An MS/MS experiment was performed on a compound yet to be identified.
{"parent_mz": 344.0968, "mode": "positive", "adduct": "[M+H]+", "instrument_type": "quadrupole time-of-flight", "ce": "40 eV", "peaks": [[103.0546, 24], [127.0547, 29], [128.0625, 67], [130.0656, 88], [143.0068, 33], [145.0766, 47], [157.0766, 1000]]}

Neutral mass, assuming [M+H]+: 344.0968 - 1.0073 = 343.0895 Da.
Mass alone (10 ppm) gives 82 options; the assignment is C18H15ClFN3O, error +2.2 ppm, RDBE 12.
Formulas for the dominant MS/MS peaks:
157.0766 C10H9N2+, loss of C8H7ClFNO
143.0068 C7H5ClF+, loss of C11H11N3O
130.0656 C9H8N+, loss of C9H8ClFN2O
Proposed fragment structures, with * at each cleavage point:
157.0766 *Cc1ccc(-n2cccn2)cc1
143.0068 *Cc1c(F)cccc1Cl
The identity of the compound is O=C(Cc1c(F)cccc1Cl)NCc1ccc(-n2cccn2)cc1, formula C18H15ClFN3O.
